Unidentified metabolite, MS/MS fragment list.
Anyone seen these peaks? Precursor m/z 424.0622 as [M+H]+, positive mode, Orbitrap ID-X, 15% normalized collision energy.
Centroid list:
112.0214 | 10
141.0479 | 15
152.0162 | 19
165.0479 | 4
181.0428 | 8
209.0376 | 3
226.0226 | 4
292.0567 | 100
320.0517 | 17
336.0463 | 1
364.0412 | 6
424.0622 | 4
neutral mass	423.0559
fragments	320.0517 C14H14N3O2S2+, 181.0428 C8H9N2OS+, 152.0162 C7H6NOS+, 141.0479 C6H9N2S+, 112.0214 C5H6NS+
formula	C17H17N3O6S2
rdbe	11
groups	carboxylic acid; ester; amide; lactam; thioether; pyridine
name	cephapirin
smiles	CC(=O)OCC1=C(C(=O)O)N2C(=O)C(NC(=O)CSc3ccncc3)C2SC1
